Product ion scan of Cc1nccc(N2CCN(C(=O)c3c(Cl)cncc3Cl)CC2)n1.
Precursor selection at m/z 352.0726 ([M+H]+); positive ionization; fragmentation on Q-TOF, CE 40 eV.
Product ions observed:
{"mz_array": [243.010, 173.952, 352.073, 136.088, 95.061, 109.077],
 "intensity_array": [100, 56, 41, 15, 5, 4]}
CCS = 182.5
